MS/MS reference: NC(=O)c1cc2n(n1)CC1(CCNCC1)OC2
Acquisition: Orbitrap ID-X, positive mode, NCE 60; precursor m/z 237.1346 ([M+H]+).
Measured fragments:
	41.038/0.06 = C3H5+
	42.034/0.07 = C2H4N+
	65.038/0.06 = C5H5+
	67.054/0.29 = C5H7+
	68.049/0.05 = C4H6N+
	69.070/0.05 = C5H9+
	79.018/0.03 = C5H3O+
	79.054/0.07 = C6H7+
	80.049/0.04 = C5H6N+
	81.057/0.10 = C5H7N+
	91.054/0.04 = C7H7+
	93.057/0.04 = C6H7N+
	94.065/0.16 = C6H8N+
	95.049/0.04 = C6H7O+
	96.080/1.00 = C6H10N+
	147.091/0.25 = C9H11N2+
